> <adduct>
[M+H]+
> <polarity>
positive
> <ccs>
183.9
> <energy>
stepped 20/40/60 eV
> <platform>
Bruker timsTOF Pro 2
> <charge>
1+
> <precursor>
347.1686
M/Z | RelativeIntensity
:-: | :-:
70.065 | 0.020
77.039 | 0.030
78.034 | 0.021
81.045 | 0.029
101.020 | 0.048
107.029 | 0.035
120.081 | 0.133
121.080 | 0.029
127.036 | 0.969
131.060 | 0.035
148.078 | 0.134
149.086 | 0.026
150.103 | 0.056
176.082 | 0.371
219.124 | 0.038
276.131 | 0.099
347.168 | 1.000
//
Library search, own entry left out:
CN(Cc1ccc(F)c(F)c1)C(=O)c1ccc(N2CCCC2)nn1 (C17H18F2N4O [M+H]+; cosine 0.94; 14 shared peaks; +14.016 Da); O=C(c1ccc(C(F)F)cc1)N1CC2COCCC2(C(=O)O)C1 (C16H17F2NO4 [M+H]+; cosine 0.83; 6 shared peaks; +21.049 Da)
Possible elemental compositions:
C18H20F2N4O (+2.3 ppm), C11H28FN4O3PS (+2.7 ppm), C17H22N4O4 (-8.0 ppm), C11H25F2N4O4P (+9.2 ppm); 56 CHNOPSFCl formulas within 10 ppm
Best-fit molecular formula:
C18H20F2N4O
Which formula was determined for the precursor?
C18H21F2N4O+
Fingerprint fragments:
77.039 = phenyl; 70.065 = pyrrolinium (proline/pyrrolidine immonium)
Structure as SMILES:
CCN(Cc1ccc(F)c(F)c1)C(=O)c1ccc(N2CCCC2)nn1
